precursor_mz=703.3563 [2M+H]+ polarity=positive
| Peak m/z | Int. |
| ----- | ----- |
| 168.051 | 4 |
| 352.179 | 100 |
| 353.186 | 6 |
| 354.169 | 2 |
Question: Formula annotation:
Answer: C16H25N5O2S
Question: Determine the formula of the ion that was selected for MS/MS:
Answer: C32H51N10O4S2+
Question: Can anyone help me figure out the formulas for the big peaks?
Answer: 352.179 C16H26N5O2S+
Question: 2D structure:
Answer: Cc1nc(C(C)C)sc1C(=O)NC(C)(C)c1noc(CN(C)C)n1
Question: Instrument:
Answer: Bruker timsTOF Pro 2
Question: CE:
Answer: stepped 20/40/60 eV
Question: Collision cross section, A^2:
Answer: 265.4
